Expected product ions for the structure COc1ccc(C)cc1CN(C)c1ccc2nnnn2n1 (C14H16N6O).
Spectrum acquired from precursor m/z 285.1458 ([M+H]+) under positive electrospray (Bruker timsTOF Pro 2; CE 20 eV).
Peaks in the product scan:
large, >30%: 135.081, 285.146. medium, 5-30%: 105.071, 165.048. small, <5%: 188.108, 149.058, 229.135, 123.118, 107.086, 81.070, 173.085, 202.122.
